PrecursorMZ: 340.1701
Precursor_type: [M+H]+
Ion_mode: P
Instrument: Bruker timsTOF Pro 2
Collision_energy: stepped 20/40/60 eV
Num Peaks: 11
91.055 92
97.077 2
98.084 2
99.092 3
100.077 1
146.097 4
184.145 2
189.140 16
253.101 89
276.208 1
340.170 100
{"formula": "C16H25N3O3S", "fragments": "253.101 C12H17N2O2S+; 91.055 C7H7+", "diagnostic_ions": "91.055 = benzyl/tropylium", "smiles": "CN(C)C(=O)CCN1CCN(S(=O)(=O)Cc2ccccc2)CC1", "name": "N,N-dimethyl-3-(4-phenylmethanesulfonylpiperazin-1-yl)propanamide"}
